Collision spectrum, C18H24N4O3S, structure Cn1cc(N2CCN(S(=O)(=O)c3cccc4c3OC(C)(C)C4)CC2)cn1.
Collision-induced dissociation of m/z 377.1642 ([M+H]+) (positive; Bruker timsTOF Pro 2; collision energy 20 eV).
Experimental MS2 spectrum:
mz	relative abundance	Annotation
124.088	10	C6H10N3+
165.114	7	C8H13N4+
166.122	100
377.166	98	C18H25N4O3S+
